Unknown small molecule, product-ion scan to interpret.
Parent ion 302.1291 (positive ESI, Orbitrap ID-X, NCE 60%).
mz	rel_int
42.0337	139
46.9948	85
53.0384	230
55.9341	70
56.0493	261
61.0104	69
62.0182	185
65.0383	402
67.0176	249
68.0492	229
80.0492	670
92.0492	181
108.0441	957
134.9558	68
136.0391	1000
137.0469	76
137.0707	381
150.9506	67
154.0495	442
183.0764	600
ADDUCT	[M+H]+
NEUTRAL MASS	301.1227
PRECURSOR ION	C16H17FN3O2+
FRAGMENTS	137.0707 C7H9N2O+, 136.0391 C7H6NO2+, 108.0441 C6H6NO+, 42.0337 C2H4N+
FORMULA	C16H16FN3O2
RDBE	10
GROUPS	amide; benzene ring; aryl fluoride
SMILES	Cc1nn(C)c(=O)c(C(=O)N2CCc3cccc(F)c32)c1C
